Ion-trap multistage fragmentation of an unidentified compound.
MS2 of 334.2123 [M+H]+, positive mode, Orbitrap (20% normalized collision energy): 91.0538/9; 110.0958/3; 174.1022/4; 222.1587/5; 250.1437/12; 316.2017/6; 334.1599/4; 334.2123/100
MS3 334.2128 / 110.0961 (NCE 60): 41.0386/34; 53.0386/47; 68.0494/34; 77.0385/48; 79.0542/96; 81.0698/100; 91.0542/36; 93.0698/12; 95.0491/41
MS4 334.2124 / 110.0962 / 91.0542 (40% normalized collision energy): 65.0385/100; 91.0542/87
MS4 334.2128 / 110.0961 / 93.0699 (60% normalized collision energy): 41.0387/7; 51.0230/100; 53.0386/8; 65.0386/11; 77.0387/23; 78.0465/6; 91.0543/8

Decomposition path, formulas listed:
C18H28N3O3+, minus C11H16N2O3 gives C7H12N+, minus H5N gives C7H7+
C18H28N3O3+, minus C11H16N2O3 gives C7H12N+, minus H3N gives C7H9+
1. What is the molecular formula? C18H27N3O3
2. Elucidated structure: C1CC1(CC(=O)O)CN1CC2CCCC2(c2nc(C(C)C)no2)C1
